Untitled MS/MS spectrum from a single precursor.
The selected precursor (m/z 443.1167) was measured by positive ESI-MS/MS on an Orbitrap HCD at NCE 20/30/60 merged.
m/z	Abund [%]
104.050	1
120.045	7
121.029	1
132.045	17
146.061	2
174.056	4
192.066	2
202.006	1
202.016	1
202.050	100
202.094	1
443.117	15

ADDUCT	[M+H]+
FORMULA	C24H18N4O3S
SMILES	O=C(c1ccc(N2C(=O)CCC2=O)cc1)N(Cc1ccccn1)c1nc2ccccc2s1
